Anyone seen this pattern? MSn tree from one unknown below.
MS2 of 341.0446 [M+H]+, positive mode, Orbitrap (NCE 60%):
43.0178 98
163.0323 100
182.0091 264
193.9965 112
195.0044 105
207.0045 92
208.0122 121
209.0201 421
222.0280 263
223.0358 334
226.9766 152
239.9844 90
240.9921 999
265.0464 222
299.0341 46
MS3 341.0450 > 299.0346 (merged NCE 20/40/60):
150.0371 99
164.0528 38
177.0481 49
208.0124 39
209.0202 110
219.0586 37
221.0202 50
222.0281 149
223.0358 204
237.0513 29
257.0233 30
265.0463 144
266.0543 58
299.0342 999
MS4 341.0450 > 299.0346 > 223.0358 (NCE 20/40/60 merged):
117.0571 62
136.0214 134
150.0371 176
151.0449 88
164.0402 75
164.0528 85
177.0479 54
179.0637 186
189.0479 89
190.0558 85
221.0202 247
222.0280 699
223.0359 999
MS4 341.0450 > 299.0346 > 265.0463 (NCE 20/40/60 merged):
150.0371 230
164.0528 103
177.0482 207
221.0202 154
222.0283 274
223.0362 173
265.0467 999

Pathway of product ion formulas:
C14H17N2O2S3+ -(C2H2O)-> C12H15N2OS3+ -(C2H4OS)-> C10H11N2S2+
C14H17N2O2S3+ -(C2H2O)-> C12H15N2OS3+ -(H2S)-> C12H13N2OS2+
1. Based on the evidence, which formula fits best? C14H16N2O2S3
2. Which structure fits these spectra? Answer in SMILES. CC(=O)CSc1nc(SCC(C)=O)c2c(C)c(C)sc2n1
3. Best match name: 1-({5,6-dimethyl-2-[(2-oxopropyl)sulfanyl]thieno[2,3-d]pyrimidin-4-yl}sulfanyl)acetone
